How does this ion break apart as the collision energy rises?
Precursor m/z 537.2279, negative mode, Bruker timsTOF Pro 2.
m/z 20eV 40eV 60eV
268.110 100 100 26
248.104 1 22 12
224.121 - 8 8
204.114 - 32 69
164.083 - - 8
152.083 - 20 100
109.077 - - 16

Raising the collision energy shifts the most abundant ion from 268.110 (C12H15FN3O3-) to 152.083 (C7H10N3O-).
ADDUCT: [2M-H]-
FRAGMENTS: 268.110 C12H15FN3O3-, 248.104 C12H14N3O3-, 204.114 C11H14N3O-, 152.083 C7H10N3O-, 109.077 C6H9N2-
FORMULA: C12H16FN3O3
SMILES: CCCn1cc(C(=O)N2CCC(F)(C(=O)O)C2)cn1
